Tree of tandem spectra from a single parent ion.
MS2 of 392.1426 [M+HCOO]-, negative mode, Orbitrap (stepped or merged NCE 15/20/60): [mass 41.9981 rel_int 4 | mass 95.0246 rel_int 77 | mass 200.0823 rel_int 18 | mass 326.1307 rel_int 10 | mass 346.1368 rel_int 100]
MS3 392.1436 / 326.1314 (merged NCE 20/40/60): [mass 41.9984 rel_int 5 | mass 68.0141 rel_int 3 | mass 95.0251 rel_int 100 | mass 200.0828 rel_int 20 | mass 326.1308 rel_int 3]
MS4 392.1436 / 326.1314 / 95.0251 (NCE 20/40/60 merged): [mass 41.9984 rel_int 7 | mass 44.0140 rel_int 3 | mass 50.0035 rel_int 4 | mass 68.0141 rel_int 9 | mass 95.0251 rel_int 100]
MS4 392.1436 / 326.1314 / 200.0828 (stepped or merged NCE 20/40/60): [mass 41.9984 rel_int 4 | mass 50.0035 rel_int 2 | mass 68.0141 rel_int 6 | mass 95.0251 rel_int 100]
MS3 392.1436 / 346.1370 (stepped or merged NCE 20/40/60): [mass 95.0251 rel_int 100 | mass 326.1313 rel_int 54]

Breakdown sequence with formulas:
C19H20F2N3O4-, minus CH3FO2 gives C18H17FN3O2-, minus C14H14FNO gives C4H3N2O-
C19H20F2N3O4-, minus CH3FO2 gives C18H17FN3O2-, minus C7H7FO gives C11H10N3O-
C19H20F2N3O4-, minus CH2O2 gives C18H18F2N3O2-
1. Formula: C18H19F2N3O2
2. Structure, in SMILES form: O=C(Nc1cccc(Cn2cccnc2=O)c1)C1CCCC(F)(F)C1
3. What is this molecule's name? 3,3-difluoro-N-{3-[(2-oxo-1,2-dihydropyrimidin-1-yl)methyl]phenyl}cyclohexane-1-carboxamide
